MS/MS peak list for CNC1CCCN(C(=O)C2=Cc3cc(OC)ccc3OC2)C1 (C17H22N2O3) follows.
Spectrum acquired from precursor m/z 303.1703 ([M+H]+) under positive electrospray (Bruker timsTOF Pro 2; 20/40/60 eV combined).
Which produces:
89.039 ... 2; 102.047 ... 2; 113.108 ... 2; 118.042 ... 31; 141.103 ... 3; 145.065 ... 4; 146.037 ... 16; 161.061 ... 74; 189.055 ... 100; 272.128 ... 14; 303.171 ... 38
